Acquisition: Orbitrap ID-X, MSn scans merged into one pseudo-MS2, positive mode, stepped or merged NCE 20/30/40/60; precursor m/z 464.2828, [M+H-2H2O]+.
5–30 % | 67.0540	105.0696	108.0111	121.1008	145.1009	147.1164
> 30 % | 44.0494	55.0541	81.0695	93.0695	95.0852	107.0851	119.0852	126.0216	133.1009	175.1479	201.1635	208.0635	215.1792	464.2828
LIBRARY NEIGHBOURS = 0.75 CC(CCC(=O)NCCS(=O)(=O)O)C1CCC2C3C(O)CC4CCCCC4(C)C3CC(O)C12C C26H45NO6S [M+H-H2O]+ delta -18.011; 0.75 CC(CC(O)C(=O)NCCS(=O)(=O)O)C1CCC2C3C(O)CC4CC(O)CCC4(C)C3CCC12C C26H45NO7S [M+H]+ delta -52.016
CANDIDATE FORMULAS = C26H45NO6S (-0.2 ppm), C19H40ClF2N9O2 (+1.0 ppm), C22H44F2N3O5P (-4.0 ppm); 52 CHNOPSFCl formulas within 5 ppm
FORMULA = C26H45NO6S
FRAGMENTS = 215.1792 C16H23+, 208.0635 C7H14NO4S+, 201.1635 C15H21+, 126.0216 C2H8NO3S+, 119.0852 C9H11+, 93.0695 C7H9+, 81.0695 C6H9+, 44.0494 C2H6N+
RDBE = 5
NP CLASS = Terpenoids; Steroids; Cholane steroids
SMILES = CC(CCC(=O)NCCS(=O)(=O)O)C1CCC2C3C(O)CC4CC(O)CCC4(C)C3CCC12C
MAIN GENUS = Homo
